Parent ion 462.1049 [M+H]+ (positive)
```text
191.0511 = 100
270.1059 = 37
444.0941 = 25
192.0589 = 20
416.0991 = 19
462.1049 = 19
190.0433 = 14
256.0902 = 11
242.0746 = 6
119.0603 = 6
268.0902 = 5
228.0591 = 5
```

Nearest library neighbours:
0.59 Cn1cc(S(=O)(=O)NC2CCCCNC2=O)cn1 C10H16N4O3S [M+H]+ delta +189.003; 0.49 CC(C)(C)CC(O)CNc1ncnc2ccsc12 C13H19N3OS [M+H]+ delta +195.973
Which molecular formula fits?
C22H21ClFN3O3S
Chemotaxonomic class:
Benzenoids > Phenol ethers
Functional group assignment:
carboxylic acid; benzene ring; pyridine; thiazole; aryl fluoride; aryl chloride
What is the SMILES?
O=C(O)C1(Cc2cccc(Nc3nccs3)n2)CCC(Oc2cccc(Cl)c2F)CC1
Instrument:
Orbitrap ID-X, MSn scans merged into one pseudo-MS2
Energy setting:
NCE 20/30/40/60 merged
